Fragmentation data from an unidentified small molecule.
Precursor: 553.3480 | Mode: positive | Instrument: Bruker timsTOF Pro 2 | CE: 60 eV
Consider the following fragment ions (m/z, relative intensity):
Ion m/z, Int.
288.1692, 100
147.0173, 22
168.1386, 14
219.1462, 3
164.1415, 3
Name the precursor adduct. [2M+Na]+. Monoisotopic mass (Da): 265.1790. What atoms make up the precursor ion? C28H46N6NaO4+. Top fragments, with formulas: 288.1692 C14H23N3NaO2+; 168.1386 C10H18NO+; 147.0173 C5H4N2NaO2+. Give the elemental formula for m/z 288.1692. C14H23N3NaO2+. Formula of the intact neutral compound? C14H23N3O2. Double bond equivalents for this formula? 5. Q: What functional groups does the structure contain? urea, piperidine. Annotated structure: CC(C)CC1CCCCN1C(=O)NCc1ccon1.
